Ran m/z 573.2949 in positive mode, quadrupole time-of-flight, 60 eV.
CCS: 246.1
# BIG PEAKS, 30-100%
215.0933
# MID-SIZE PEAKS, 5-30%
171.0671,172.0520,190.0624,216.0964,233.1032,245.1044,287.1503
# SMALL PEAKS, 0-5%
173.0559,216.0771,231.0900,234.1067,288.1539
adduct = [2M+H]+
neutral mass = 286.1430
formula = C15H18N4O2
fragments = 287.1503 C15H19N4O2+; 233.1032 C11H13N4O2+; 215.0933 C11H11N4O+; 172.0520 C9H6N3O+; 171.0671 C9H7N4+
smiles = CC1CCOCCN1C(=O)c1ncn(-c2ccccc2)n1
